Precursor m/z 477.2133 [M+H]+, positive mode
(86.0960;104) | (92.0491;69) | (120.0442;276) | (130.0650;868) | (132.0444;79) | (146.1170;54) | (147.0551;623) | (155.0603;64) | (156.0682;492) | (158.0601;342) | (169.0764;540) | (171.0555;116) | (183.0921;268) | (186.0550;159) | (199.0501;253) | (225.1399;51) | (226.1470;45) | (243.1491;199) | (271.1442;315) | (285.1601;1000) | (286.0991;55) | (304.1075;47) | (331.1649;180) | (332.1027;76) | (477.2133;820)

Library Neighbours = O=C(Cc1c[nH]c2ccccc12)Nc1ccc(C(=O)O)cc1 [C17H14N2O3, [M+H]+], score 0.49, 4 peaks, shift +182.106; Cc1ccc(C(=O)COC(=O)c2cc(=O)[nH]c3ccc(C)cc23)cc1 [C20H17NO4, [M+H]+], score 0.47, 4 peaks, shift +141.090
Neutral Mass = 476.2060
Formula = C26H28N4O5
Precursor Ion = C26H29N4O5+
Class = Organic acids and derivatives > Carboxylic acids and derivatives > Amino acids, peptides, and analogues
Smiles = c1cccc2c(=O)n(C(CC3(O)c4ccccc4N4C(=O)C(CC(C)C)NC43)C(=O)OC)cnc12
Instrument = Orbitrap ID-X
Collision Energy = merged NCE 20/30/60
